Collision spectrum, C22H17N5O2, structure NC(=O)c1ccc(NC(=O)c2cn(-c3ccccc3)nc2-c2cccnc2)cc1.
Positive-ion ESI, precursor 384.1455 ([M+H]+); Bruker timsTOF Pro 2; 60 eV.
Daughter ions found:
TALL (over 30%): 248.0825 [C15H10N3O+]. MEDIUM (5 to 30%): 77.0386 [C6H5+], 104.0498 [C7H6N+], 116.0496, 145.0401 [C8H5N2O+], 166.0668, 191.0730, 192.0791, 193.0787, 219.0763, 220.0870 [C14H10N3+], 221.0811. SHORT (up to 5%): 78.0339 [C5H4N+], 165.0699, 194.0758.
CCS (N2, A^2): 193.3
